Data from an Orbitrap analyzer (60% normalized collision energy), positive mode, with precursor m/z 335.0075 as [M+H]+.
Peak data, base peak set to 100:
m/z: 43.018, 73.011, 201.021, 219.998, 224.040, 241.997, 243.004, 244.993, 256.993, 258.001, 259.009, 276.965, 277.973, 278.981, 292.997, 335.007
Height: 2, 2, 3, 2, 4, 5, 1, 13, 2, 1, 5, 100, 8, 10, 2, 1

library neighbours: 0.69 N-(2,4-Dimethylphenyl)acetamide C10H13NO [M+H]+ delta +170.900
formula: C15H11ClN2OS2
smiles: CC(=O)CSc1ncnc2scc(-c3ccc(Cl)cc3)c12
name: 1-{[5-(4-chlorophenyl)thieno[2,3-d]pyrimidin-4-yl]sulfanyl}acetone
